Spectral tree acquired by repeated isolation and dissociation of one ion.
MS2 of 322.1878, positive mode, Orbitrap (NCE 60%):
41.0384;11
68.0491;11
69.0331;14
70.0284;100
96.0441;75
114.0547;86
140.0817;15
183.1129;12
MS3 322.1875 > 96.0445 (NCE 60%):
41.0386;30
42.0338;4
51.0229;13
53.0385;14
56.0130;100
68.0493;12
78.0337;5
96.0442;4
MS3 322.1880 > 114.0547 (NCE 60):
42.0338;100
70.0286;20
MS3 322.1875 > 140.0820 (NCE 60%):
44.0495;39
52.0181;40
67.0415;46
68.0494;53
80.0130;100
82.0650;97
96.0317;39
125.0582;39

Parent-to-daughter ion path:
C15H24N5O3+ -(C10H18N4O2)-> C5H6NO+
C15H24N5O3+ -(C10H16N4O)-> C5H8NO2+
C15H24N5O3+ -(C9H14N2O2)-> C6H10N3O+
ADDUCT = [M+H]+
FORMULA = C15H23N5O3
SMILES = CN(C)c1ccc(OC2CCN(C(=O)N3CCOCC3)C2)nn1
